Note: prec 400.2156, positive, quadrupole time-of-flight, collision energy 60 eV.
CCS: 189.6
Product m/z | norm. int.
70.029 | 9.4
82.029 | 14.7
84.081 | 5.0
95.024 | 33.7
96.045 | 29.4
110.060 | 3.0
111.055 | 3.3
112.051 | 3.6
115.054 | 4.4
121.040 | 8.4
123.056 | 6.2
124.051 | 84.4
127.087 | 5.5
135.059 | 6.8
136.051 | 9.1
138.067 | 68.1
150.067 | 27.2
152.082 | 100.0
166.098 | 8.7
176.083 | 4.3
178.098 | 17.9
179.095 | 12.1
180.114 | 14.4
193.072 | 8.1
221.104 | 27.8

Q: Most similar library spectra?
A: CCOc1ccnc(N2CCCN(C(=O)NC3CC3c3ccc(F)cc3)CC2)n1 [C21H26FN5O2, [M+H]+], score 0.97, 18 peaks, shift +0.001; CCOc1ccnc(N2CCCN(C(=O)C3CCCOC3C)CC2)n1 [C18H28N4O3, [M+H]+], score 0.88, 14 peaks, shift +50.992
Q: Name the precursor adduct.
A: [M+H]+
Q: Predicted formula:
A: C21H26FN5O2
Q: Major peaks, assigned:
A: 221.104 C10H13N4O2+, 138.067 C6H8N3O+, 135.059 C9H8F+, 124.051 C5H6N3O+, 96.045 C5H6NO+, 95.024 C4H3N2O+, 82.029 C4H4NO+, 70.029 C3H4NO+
Q: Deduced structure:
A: C1CN(C(=O)NC2CC2c2cccc(F)c2)CCN(c2nccc(OCC)n2)C1
